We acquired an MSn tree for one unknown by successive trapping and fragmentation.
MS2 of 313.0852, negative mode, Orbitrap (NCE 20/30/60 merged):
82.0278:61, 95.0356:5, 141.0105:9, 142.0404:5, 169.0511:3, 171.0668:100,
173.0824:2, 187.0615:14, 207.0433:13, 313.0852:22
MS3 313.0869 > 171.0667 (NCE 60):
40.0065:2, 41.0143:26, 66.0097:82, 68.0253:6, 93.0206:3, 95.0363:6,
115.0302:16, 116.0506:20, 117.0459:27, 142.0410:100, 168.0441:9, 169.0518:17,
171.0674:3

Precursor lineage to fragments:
C16H14ClN4O- -(C7H7ClO)-> C9H7N4-
Which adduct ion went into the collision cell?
[M-H]-
What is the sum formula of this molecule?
C16H15ClN4O
Proposed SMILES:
c1(CNc2ncn[nH]2)ccccc1OCc1cccc(Cl)c1
